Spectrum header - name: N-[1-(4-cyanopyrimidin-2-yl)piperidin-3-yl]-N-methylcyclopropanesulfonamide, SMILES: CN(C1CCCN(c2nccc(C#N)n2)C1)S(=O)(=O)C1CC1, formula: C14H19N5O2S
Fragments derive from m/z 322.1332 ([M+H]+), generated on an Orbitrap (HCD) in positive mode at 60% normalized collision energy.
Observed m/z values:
55.0542 (17), 67.0541 (12), 121.0508 (10), 122.0347 (4), 131.0350 (3), 132.0555 (2), 133.0508 (74), 145.0510 (4), 149.0458 (4), 159.0666 (100), 185.0826 (2), 187.0980 (62)
